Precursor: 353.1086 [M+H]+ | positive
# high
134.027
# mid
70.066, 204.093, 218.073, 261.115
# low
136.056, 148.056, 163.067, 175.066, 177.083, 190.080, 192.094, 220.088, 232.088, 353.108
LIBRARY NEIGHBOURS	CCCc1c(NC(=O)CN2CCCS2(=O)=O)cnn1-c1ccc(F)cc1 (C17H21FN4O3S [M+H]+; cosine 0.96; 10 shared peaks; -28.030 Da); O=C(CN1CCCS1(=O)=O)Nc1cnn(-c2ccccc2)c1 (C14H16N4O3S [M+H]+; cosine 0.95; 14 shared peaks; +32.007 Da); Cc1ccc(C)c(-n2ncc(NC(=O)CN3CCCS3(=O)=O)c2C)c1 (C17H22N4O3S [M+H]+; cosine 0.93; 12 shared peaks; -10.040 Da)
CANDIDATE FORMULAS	C15H17FN4O3S (+2.2 ppm), C21H18FO2P (-4.3 ppm), C14H20Cl2F2N4 (-5.6 ppm), C15H14F2N4O4 (+8.6 ppm), C11H13FN10OS (+9.9 ppm); 109 CHNOPSFCl formulas within 10 ppm
FORMULA	C15H17FN4O3S
SMILES	Cc1c(NC(=O)CN2CCCS2(=O)=O)cnn1-c1ccccc1F
INSTRUMENT	Bruker timsTOF Pro 2
COLLISION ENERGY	40 eV
CCS	180.6
